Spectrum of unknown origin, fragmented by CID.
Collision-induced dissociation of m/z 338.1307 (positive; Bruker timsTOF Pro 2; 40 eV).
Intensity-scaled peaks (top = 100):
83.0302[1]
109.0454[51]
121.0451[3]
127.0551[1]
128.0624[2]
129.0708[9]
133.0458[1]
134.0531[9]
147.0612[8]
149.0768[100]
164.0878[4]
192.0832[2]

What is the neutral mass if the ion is [M+H]+? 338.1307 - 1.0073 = 337.1234 Da.
Taking C19H16FN3O2 from the 63 candidates at 10 ppm (+2.3 ppm error, RDBE 13).
Here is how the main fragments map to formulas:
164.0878 C10H11FN+, loss of C9H6N2O2
149.0768 C10H10F+, loss of C9H7N3O2
147.0612 C10H8F+, loss of C9H9N3O2
134.0531 C9H7F+, loss of C10H10N3O2
109.0454 C7H6F+, loss of C12H11N3O2; fluorobenzyl
Suggested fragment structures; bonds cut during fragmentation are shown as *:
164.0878 *N1CCC(c2cccc(F)c2)C1
149.0768 *CCC(C*)c1cccc(F)c1
147.0612 *CCC(C*)c1cccc(F)c1
109.0454 *C(*)c1cccc(F)c1
The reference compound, N#Cc1ccc(NC(=O)C(=O)N2CCC(c3cccc(F)c3)C2)cc1, has the formula C19H16FN3O2.
Mirror-image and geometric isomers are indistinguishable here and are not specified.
